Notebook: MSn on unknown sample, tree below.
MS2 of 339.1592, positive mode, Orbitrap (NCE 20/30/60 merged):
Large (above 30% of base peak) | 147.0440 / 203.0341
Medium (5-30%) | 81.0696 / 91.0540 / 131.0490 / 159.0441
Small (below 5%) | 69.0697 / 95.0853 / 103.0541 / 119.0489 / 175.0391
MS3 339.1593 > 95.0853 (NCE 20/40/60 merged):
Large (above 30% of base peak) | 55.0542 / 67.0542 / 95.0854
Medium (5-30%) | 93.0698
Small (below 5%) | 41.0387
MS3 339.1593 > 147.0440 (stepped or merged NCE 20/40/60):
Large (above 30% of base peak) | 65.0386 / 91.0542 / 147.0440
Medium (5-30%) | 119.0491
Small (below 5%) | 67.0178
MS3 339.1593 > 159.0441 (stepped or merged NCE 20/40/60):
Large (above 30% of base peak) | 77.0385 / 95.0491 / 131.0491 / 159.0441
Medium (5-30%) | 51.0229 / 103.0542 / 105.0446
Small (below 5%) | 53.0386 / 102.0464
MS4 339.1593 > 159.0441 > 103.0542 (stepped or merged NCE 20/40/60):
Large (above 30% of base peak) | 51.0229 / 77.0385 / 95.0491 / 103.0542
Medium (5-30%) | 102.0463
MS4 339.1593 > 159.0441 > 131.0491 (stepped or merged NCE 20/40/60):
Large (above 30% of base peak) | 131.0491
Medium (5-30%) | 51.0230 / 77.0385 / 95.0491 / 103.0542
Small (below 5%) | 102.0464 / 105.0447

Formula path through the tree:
C21H23O4+ -(C11H16O2)-> C10H7O2+ -(C2O2)-> C8H7+
C21H23O4+ -(C11H16O2)-> C10H7O2+ -(CO)-> C9H7O+
Question: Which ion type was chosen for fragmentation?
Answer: [M+H]+
Question: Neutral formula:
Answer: C21H22O4
Question: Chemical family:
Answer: Lipids and lipid-like molecules > Prenol lipids > Terpene lactones
Question: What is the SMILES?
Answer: CC(C)=CCCC(C)=CCOc1c2ccoc2cc2oc(=O)ccc12
Question: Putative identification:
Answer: Bergamottin
